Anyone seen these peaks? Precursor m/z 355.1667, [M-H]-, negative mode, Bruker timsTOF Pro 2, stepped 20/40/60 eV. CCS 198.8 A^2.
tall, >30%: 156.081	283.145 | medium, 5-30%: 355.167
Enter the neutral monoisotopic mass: 356.1736
Formulas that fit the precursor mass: C20H24N2O4 (+1.0 ppm), C16H31F2O2PS (-3.0 ppm), C14H25N6O3P (+3.9 ppm), C18H23F3N2O2 (+7.9 ppm); 60 CHNOPSFCl formulas within 10 ppm
Predicted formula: C20H24N2O4
Assign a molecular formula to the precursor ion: C20H23N2O4-
Annotated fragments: 283.145 C17H19N2O2-; 156.081 C11H10N-
Substructures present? carboxylic acid, amide, benzene ring, pyridine
Identified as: 3-[1-(2,6-dimethylquinolin-3-yl)-N-(oxan-4-yl)formamido]propanoic acid
In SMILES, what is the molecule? Cc1ccc2nc(C)c(C(=O)N(CCC(=O)O)C3CCOCC3)cc2c1
